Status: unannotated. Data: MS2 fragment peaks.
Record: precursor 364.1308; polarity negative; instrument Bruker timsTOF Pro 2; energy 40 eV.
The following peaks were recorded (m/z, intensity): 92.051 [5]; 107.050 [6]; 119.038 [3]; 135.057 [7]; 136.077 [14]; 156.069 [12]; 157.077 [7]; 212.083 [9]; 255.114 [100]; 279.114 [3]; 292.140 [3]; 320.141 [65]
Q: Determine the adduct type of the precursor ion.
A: [M-H]-
Q: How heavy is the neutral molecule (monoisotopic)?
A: 365.1376
Q: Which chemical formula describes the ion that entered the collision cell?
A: C20H18N3O4-
Q: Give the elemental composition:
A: C20H19N3O4
Q: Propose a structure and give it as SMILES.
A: Cc1c(C(=O)O)cnn1-c1ccc(C(=O)N2CCCC2c2ccco2)cc1
